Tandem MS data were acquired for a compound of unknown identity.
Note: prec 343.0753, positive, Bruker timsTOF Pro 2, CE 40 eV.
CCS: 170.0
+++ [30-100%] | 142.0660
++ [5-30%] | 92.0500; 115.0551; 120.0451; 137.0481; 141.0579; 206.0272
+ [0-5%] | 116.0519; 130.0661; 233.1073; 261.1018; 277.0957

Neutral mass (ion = [M+H]+): 343.0753 - 1.0073 = 342.0680 Da.
Formula: C17H14N2O4S, +1.7 ppm, RDBE 12 (one of 107 candidates at 10 ppm).
Candidate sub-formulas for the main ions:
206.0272 C10H8NO2S+, loss of C7H7NO2
142.0660 C10H8N+, loss of C7H7NO4S
137.0481 C7H7NO2+, loss of C10H8NO2S
120.0451 C7H6NO+, loss of C10H9NO3S
92.0500 C6H6N+, loss of C11H9NO4S
Solution: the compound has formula C17H14N2O4S and SMILES Cc1cc(S(=O)(=O)Nc2cccc(C(=O)O)c2)c2ncccc2c1.
